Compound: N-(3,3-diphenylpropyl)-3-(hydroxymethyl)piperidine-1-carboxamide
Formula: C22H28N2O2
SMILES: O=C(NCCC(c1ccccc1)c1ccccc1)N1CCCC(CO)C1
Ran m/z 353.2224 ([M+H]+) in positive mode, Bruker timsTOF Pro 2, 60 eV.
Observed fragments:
69.070 11 C5H9+
70.066 34 C4H8N+
77.039 8 C6H5+
79.054 25 C6H7+
81.070 32 C6H9+
82.065 4 C5H8N+
83.073 4 C5H9N+
88.040 5
91.054 91 C7H7+
96.081 8 C6H10N+
98.097 100 C6H12N+
105.034 6 C7H5O+
115.054 21 C9H7+
116.107 90 C6H14NO+
117.070 12 C9H9+
152.063 14
165.070 14 C13H9+
166.077 8 C13H10+
167.086 17 C13H11+
178.078 5
Ion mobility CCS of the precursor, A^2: 188.7
